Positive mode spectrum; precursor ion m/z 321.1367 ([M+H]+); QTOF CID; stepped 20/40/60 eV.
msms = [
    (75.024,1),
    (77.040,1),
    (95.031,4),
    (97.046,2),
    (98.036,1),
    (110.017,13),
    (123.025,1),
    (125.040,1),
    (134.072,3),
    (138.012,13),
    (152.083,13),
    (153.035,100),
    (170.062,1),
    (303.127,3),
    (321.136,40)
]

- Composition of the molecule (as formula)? C15H17FN4O3
- Formula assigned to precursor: C15H18FN4O3+
- Main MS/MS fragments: 303.127 C15H16FN4O2+, 153.035 C8H6FO2+, 95.031 C6H4F+
- What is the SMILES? COc1cccc(F)c1C(=O)NCC1CCC(c2ncn[nH]2)O1
